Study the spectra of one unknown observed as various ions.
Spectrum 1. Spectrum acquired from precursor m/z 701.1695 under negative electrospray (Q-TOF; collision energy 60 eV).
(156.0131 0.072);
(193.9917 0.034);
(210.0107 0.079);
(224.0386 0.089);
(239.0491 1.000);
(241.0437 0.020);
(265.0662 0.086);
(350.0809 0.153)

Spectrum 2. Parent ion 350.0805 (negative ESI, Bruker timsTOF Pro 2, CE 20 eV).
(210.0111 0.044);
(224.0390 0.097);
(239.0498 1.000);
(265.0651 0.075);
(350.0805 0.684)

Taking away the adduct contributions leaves 351.0884 from 701.1695 as [2M-H]-; 351.0878 from 350.0805 as [M-H]-.
FORMULA: C15H17N3O5S
FRAGMENTS: from the [M-H]- precursor, 265.0651 C12H13N2O3S-, 239.0498 C10H11N2O3S-, 224.0390 C10H10NO3S-
SMILES: CN1C(=O)CC(NS(=O)(=O)c2cccc(C(=O)NC3CC3)c2)C1=O
